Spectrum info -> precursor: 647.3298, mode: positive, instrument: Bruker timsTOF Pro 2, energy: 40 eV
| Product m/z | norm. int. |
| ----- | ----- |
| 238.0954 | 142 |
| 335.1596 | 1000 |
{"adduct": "[2M+Na]+", "formula": "C16H20N6O", "precursor_ion": "C32H40N12NaO2+", "fragments": "335.1596 C16H20N6NaO+, 238.0954 C12H13N3NaO+", "smiles": "c1(C)ccc(C#N)c(N2CCCC(O)(Cc3nncn3C)C2)n1"}
